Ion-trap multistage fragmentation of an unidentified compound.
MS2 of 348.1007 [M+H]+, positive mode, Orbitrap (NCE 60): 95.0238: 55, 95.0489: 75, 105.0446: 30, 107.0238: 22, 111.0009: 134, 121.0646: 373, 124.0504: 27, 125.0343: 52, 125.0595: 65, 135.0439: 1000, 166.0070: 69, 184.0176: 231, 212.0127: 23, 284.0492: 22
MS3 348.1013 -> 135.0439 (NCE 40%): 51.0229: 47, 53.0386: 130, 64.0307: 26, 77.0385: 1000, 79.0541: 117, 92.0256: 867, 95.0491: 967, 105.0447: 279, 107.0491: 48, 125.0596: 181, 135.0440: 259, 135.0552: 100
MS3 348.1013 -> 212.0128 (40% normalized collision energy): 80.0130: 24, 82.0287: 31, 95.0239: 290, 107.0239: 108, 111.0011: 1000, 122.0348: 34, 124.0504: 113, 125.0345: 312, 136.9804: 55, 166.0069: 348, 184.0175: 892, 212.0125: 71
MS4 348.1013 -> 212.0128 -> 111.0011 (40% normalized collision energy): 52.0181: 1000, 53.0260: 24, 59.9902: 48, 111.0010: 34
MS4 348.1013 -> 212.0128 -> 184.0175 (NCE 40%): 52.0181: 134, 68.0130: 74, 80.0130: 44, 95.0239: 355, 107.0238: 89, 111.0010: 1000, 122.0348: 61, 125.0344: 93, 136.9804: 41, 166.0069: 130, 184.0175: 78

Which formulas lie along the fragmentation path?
C16H18N3O4S+ -(C8H11N3O2S)-> C8H7O2+
What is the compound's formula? C16H17N3O4S
What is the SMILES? CCOC(=O)c1cnc(SCC(=O)c2ccc(OC)cc2)nc1N
